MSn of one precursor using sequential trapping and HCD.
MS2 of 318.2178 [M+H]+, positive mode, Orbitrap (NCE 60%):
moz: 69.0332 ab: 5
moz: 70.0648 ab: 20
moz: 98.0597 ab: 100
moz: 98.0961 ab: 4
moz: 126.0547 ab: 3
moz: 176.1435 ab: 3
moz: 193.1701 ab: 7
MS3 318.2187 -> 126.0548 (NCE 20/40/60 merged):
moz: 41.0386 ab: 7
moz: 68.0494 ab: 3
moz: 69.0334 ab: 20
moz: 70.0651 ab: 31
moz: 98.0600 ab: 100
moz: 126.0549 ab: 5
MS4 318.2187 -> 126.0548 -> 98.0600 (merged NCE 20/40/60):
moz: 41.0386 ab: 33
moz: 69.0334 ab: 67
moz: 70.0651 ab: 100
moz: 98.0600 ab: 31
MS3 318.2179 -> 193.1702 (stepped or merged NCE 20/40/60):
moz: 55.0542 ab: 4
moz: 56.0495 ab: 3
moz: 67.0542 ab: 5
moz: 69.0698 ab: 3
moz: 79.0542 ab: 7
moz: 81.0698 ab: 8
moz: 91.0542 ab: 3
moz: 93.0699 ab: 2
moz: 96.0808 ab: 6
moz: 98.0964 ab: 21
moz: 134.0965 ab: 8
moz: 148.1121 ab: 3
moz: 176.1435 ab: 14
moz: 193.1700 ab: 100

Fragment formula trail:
C18H28N3O2+ -(C12H20N2)-> C6H8NO2+ -(CO)-> C5H8NO+
C18H28N3O2+ -(C6H7NO2)-> C12H21N2+
1. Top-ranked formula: C18H27N3O2
2. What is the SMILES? O=C1CCCN1CC(=O)N1N=C2CCCCC2C12CCCCC2
